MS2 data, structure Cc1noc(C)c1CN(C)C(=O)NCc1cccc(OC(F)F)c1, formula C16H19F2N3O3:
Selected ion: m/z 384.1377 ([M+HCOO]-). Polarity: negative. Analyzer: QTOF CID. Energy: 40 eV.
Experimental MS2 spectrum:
120.047 7%
122.062 100% [C7H8NO-]
122.064 51%
179.082 64% [C9H11N2O2-]
179.086 46%
209.071 10%
229.078 64%
229.081 9% [C10H11F2N2O2-]
232.002 12%
CCS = 185.2
